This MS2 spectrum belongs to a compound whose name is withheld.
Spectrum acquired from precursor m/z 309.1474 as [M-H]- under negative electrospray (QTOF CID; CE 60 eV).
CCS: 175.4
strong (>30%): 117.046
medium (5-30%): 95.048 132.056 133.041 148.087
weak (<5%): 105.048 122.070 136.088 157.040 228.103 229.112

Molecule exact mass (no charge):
310.1542
Note: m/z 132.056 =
C7H6N3-
Deduce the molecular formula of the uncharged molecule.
C16H18N6O
Calculate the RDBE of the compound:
11
Structure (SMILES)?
Cc1nc(C2CCCCN2C(=O)c2ccc3nccn3c2)n[nH]1
Known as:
1-{imidazo[1,2-a]pyridine-6-carbonyl}-2-(5-methyl-1H-1,2,4-triazol-3-yl)piperidine
